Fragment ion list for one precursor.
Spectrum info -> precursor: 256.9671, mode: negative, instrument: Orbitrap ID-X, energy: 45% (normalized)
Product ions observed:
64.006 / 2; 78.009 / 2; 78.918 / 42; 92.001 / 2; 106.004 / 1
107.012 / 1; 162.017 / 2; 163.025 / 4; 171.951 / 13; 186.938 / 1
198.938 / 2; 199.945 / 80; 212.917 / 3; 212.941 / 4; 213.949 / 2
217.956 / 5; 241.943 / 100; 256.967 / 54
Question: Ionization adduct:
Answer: [M-H]-
Question: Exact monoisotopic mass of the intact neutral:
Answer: 257.9752
Question: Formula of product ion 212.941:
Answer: C5H2BrN4O-
Question: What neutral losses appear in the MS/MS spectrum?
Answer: CH3 (a methyl radical) to 241.943
Question: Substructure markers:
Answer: 78.918 = bromide
Question: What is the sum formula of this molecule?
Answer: C7H7BrN4O2
Question: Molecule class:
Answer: Imidazopyrimidines / Purines and purine derivatives
Question: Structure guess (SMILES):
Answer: Cn1c(=O)c2[nH]c(Br)nc2n(C)c1=O
Question: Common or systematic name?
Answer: 8-Bromotheophylline
